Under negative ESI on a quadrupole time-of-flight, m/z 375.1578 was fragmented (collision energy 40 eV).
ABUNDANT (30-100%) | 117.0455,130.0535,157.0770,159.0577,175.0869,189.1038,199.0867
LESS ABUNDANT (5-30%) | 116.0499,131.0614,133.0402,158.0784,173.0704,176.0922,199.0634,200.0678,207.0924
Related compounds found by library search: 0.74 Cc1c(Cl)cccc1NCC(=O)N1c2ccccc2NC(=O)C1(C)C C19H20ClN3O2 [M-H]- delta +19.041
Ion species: [M-H]-
Identify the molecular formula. C20H20N6O2
Top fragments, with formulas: 189.1038 C11H13N2O-, 175.0869 C10H11N2O-, 159.0577 C9H7N2O-, 157.0770 C10H9N2-, 117.0455 C7H5N2-
What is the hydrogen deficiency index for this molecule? 14
Q: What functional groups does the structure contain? amide, lactam, benzene ring
Compound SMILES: Cc1ccccc1-c1nnn(CC(=O)N2c3ccccc3NC(=O)C2(C)C)n1
